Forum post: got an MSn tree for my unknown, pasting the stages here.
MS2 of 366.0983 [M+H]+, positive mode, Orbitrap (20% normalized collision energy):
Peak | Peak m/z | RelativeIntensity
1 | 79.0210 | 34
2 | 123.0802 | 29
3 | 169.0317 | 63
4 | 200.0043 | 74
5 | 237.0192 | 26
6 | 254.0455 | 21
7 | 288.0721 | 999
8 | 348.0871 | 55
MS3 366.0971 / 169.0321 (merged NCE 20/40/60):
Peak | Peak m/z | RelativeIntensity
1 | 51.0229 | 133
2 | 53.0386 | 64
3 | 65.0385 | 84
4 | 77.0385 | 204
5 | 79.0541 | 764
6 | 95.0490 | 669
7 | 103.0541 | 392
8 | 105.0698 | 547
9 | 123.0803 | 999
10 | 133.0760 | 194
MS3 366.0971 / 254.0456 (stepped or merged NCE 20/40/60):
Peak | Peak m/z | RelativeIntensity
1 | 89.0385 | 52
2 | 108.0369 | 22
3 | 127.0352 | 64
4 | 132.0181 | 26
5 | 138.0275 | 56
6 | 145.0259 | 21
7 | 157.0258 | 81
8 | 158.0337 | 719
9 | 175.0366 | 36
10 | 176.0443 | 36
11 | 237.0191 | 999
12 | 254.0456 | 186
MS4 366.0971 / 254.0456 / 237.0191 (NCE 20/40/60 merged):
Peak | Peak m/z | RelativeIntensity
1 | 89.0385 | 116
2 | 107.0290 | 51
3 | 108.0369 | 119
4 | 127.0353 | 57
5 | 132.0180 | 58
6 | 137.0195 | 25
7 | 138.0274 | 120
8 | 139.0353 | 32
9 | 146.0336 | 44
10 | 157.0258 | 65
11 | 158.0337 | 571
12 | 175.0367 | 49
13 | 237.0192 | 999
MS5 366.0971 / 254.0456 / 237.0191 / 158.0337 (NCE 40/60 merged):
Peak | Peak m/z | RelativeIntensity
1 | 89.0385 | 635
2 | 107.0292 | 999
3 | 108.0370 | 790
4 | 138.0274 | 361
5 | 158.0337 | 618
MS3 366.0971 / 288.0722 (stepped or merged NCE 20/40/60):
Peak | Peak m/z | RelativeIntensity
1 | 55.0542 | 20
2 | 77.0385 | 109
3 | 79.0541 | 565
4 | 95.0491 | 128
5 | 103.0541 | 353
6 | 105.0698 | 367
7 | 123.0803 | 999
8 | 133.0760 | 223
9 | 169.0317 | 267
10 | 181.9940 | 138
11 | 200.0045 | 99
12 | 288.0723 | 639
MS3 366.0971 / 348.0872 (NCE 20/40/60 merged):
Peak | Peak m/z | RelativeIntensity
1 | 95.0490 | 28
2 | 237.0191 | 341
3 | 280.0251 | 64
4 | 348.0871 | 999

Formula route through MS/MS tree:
C15H19F3NO4S+, minus C7H10F3NO2 gives C8H9O2S+
C15H19F3NO4S+, minus C6H8O2 gives C9H11F3NO2S+, minus H3N gives C9H8F3O2S+, minus CH3O2S gives C8H5F3+
C15H19F3NO4S+, minus H2O gives C15H17F3NO3S+
Formula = C15H18F3NO4S
Smiles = CS(=O)(=O)c1cc(CNC(=O)C2(O)CCCC2)cc(C(F)(F)F)c1
